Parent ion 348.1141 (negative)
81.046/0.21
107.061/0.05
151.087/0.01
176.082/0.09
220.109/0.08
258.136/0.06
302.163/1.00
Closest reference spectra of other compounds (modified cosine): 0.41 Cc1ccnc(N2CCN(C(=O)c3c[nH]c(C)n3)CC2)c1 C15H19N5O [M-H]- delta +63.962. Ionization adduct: [M-H]-. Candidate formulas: C15H19N5O3S (+1.5 ppm), C14H21ClFN3O4 (+2.6 ppm), C12H17F6N3O2 (-3.2 ppm); 78 CHNOPSFCl formulas within 10 ppm. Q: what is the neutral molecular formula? C15H19N5O3S. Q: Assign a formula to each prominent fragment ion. 107.061 C6H7N2-, 81.046 C4H5N2-. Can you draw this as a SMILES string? CCc1nnc2n1CCN(C(=O)c1ccc(C)c(S(N)(=O)=O)c1)C2. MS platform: Bruker timsTOF Pro 2. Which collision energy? 20/40/60 eV combined. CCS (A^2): 190.3.
